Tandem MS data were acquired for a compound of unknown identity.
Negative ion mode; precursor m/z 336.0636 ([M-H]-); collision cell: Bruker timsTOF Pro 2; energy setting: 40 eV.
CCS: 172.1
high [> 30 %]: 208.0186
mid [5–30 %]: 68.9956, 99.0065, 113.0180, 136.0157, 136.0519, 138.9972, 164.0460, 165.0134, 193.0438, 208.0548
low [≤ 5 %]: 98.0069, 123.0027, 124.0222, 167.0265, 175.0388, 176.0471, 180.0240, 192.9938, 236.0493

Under [M-H]-, neutral M equals 336.0636 + 1.0073 = 337.0709 Da.
94 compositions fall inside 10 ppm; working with C12H14F3N3O3S (+0.2 ppm; RDBE 6).
Observed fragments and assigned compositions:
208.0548 C9H10N3OS-, loss of C3H3F3O2
208.0186 C8H6N3O2S-, loss of C4H7F3O
193.0438 C9H9N2OS-, loss of C3H4F3NO2
138.9972 C5H3N2OS-, loss of C7H10F3NO2
113.0180 C4H5N2S-, loss of C8H8F3NO3
99.0065 C2H2F3O-, loss of C10H11N3O2S
68.9956 CF3-, loss of C11H13N3O3S
Possible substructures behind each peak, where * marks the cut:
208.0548 *N1CCCC1C(=O)Nc1nc(C)cs1
193.0438 *CCCC(*)C(=O)Nc1nc(C)cs1
138.9972 *C(=O)Nc1nc(C)cs1
113.0180 *Nc1nc(C)cs1
These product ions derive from Cc1csc(NC(=O)C2CCCN2C(=O)OCC(F)(F)F)n1, molecular formula C12H14F3N3O3S.
